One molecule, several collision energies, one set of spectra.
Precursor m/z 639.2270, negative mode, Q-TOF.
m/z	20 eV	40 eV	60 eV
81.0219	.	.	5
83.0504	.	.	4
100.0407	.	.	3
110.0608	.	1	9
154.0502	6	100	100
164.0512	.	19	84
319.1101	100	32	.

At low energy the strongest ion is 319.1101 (C16H16FN2O4-), but at high energy 154.0502 (C7H8NO3-) outgrows it.
Precursor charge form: [2M-H]-. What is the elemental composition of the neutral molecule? C16H17FN2O4. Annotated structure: C(CC(=O)NC1(C(=O)O)CC1)N1C(=O)CCc2cc(F)ccc21.
